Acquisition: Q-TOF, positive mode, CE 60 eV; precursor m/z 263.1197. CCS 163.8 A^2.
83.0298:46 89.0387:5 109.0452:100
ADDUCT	[M+H]+
CANDIDATE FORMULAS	C11H16F2N2O3 (-1.8 ppm), C14H15FN2O2 (+2.5 ppm), C12H20FO3P (-3.8 ppm), C9H16ClFN6 (+5.8 ppm); 17 CHNOPSFCl formulas within 10 ppm
FORMULA	C14H15FN2O2
FRAGMENTS	109.0452 C7H6F+, 89.0387 C7H5+
DIAGNOSTIC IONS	109.0452 = fluorobenzyl
SMILES	CCCc1nc(C(=O)NCc2ccc(F)cc2)co1
NAME	N-[(4-fluorophenyl)methyl]-2-propyl-1,3-oxazole-4-carboxamide
